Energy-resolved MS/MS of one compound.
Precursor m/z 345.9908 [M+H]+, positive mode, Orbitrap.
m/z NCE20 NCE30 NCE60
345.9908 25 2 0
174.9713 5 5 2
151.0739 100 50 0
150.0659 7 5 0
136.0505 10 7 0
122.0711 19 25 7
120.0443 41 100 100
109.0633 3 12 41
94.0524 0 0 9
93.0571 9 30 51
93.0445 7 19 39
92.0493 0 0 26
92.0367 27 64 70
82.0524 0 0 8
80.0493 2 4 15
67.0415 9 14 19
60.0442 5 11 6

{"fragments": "151.0739 C7H9N3O+; 122.0711 C6H8N3+; 109.0633 C5H7N3+; 93.0445 C5H5N2+; 92.0367 C5H4N2+; 67.0415 C4H5N+; 60.0442 C2H6NO+", "formula": "C13H10Cl3N3O2", "class": "Benzenoids / Phenol ethers", "smiles": "O=C(COc1c(Cl)cc(Cl)cc1Cl)NN=Cc1ccc[nH]1"}
